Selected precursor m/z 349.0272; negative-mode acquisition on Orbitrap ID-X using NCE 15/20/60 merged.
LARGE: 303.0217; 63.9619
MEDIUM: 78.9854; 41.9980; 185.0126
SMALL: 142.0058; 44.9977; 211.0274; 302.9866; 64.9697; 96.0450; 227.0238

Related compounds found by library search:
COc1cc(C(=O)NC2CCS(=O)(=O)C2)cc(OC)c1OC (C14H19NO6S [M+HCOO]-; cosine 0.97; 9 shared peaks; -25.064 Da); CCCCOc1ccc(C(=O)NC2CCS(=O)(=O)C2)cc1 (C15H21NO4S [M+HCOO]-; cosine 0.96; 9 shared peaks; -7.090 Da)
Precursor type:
[M+HCOO]-
Formulas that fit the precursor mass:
C19H9ClO2 (-0.4 ppm), C11H13ClN2O4S (+1.8 ppm), C9H15ClF2N2OS2 (+2.5 ppm), C13H4N8S (+3.4 ppm), C7H11F3N4O2S2 (+4.8 ppm); 42 CHNOPSFCl formulas within 5 ppm
What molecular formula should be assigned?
C11H13ClN2O4S
Formula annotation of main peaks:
303.0217 C11H12ClN2O4S-, 78.9854 CH3O2S-, 63.9619 O2S-, 41.9980 CNO-
Anything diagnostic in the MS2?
41.9980 = cyanate
Index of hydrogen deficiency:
6
Best-matching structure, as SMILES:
COc1ncc(C(=O)NC2CCS(=O)(=O)C2)cc1Cl
Common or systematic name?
5-chloro-N-(1,1-dioxo-1lambda6-thiolan-3-yl)-6-methoxypyridine-3-carboxamide
